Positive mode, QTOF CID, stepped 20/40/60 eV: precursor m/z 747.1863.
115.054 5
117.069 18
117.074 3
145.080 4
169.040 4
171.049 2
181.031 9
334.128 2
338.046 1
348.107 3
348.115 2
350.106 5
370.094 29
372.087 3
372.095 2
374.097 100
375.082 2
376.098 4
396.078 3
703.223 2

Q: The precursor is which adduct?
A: [2M+H]+
Q: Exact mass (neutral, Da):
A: 373.0896
Q: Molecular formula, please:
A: C18H16FN3O3S
Q: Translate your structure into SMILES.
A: Cc1ccc(F)cc1-c1nnc(NS(=O)(=O)c2ccc3c(c2)CCC3)o1
